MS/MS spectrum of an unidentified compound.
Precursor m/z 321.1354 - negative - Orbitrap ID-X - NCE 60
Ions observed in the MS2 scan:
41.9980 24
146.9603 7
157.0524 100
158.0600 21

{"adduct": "[M-H]-", "formula": "C18H18N4O2", "smiles": "O=C(Cn1cc(-c2ccccc2)ncc1=O)NCCn1cccc1"}
